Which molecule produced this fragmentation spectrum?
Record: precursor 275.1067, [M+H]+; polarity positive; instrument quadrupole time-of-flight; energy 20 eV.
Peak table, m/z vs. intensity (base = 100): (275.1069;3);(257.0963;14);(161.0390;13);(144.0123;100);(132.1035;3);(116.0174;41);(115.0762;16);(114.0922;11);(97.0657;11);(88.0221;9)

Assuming [M+H]+, subtracting the adduct gives 275.1067 - 1.0073 = 274.0994 Da for the neutral.
The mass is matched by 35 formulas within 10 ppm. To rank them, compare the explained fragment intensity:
C11H18N2O4S +2.5 ppm, 99%
C9H12F2N6O2 +1.6 ppm, 69%
C12H11FN6O +5.8 ppm, 68%
C9H15FN6OS -6.5 ppm, 33%
C6H19ClN6O2S +5.7 ppm, 23%
Discriminating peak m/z 88.0221: C11H18N2O4S explains as C3H6NS+; C9H12F2N6O2 has no candidate.
Consensus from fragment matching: C11H18N2O4S (+2.5 ppm error, RDBE 4).
Explained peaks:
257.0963 C11H17N2O3S+, loss of water (H2O)
161.0390 C5H9N2O2S+, loss of C6H10O2
144.0123 C5H6NO2S+, loss of C6H13NO2
116.0174 C4H6NOS+, loss of C7H13NO3
115.0762 C6H11O2+, loss of C5H8N2O2S
114.0922 C6H12NO+, loss of C5H7NO3S
97.0657 C6H9O+, loss of C5H10N2O3S
Substructures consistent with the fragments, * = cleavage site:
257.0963 *C(=O)CCC(C)(C)NC(=O)CN1CSCC1=O
161.0390 *NC(=O)CN1CSCC1=O
144.0123 *C(=O)CN1CSCC1=O
116.0174 *CN1CSCC1=O
Spectrum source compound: CC(C)(CCC(=O)O)NC(=O)CN1CSCC1=O, C11H18N2O4S.
